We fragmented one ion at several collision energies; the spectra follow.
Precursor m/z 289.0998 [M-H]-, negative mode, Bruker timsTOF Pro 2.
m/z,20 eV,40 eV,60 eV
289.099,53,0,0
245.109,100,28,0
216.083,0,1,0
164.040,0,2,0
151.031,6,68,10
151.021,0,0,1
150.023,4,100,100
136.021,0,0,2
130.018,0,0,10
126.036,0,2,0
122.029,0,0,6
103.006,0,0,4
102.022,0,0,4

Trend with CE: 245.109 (C14H14FN2O-) dominant early, 150.023 (C7H3FN2O-) dominant late.
Key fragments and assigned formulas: 245.109 C14H14FN2O-, 151.031 C7H4FN2O-, 150.023 C7H3FN2O-
Formula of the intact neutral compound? C15H15FN2O3
In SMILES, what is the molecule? O=C(O)C12CCCC1CN(c1nc3cc(F)ccc3o1)C2
